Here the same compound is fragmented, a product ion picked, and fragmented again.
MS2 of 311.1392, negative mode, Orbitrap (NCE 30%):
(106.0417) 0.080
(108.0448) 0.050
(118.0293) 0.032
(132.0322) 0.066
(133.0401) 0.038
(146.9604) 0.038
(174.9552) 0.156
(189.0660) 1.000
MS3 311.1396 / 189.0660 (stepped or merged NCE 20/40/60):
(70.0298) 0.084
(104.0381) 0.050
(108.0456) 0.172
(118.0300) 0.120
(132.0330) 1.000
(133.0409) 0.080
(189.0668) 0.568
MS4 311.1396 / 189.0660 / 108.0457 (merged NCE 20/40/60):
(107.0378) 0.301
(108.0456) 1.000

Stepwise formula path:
C18H19N2O3-, minus C8H10O gives C10H9N2O2-
ADDUCT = [M-H]-
FORMULA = C18H20N2O3
SMILES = COc1ccc(CC(C)(O)CNc2nc3ccccc3o2)cc1
